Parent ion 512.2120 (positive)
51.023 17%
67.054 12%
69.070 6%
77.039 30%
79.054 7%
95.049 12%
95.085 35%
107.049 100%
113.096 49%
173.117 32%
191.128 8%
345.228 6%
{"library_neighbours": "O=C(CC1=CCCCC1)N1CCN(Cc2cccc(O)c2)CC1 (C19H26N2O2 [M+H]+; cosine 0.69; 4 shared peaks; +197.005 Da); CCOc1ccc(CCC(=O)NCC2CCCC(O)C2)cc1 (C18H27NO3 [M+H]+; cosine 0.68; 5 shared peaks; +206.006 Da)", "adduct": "[M+NH4]+", "candidate_formulas": "C24H30O11 (-1.3 ppm), C22H23FN10OS (+4.2 ppm), C18H40ClN2O5PS2 (-4.7 ppm); 179 CHNOPSFCl formulas within 5 ppm", "formula": "C24H30O11", "diagnostic_ions": "107.049 = hydroxybenzyl, 77.039 = phenyl", "class": "Carbohydrates and carbohydrate conjugates", "smiles": "CC(O)C(O)(Cc1ccc(O)cc1)C(=O)OCc1ccc(OC2OC(CO)C(O)C(O)C2O)cc1", "name": "challenge-204", "instrument": "Orbitrap ID-X, MSn scans merged into one pseudo-MS2", "collision_energy": "NCE 15/20/40/60 merged"}
